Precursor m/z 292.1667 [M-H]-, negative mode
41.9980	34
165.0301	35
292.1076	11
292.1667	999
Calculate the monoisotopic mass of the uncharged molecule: 293.1739
Formula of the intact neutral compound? C15H23N3O3
Which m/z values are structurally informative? 41.9980 = cyanate
What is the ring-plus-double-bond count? 6
Proposed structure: Cc1[nH]c(=O)[nH]c(=O)c1CC(=O)N1CC(C)CCCC1C
MS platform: Orbitrap ID-X
Which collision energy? NCE 20
